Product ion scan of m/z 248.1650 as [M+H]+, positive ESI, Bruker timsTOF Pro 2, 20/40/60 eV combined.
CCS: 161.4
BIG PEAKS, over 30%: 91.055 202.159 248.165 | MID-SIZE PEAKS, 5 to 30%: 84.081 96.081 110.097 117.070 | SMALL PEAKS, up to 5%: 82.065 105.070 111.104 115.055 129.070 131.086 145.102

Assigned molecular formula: C15H21NO2. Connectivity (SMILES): CC(C(=O)O)N1CCC(Cc2ccccc2)CC1. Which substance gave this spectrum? 2-(4-benzylpiperidin-1-yl)propanoic acid.
